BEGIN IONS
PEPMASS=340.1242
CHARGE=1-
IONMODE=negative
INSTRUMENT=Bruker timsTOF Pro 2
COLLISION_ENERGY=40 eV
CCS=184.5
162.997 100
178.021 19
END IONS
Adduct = [M-H]-
Candidate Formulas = C17H19N5OS (+1.3 ppm), C13H19N5O6 (-6.0 ppm), C10H21F5N3O2P (+6.8 ppm); 55 CHNOPSFCl formulas within 10 ppm
Formula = C17H19N5OS
Smiles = COc1ccc2nc(SCc3nnc(C4CC4)n3C3CC3)[nH]c2c1
